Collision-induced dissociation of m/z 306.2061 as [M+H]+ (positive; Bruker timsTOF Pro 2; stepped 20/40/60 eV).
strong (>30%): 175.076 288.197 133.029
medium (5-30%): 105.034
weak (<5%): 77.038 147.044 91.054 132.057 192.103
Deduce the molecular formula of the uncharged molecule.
C18H27NO3
Compound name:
N-[(3S)-2-hydroxy-2,4-dimethylpentan-3-yl]-3,3-dimethyl-2,3-dihydro-1-benzofuran-7-carboxamide
Give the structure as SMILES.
CC(C)C(NC(=O)c1cccc2c1OCC2(C)C)C(C)(C)O
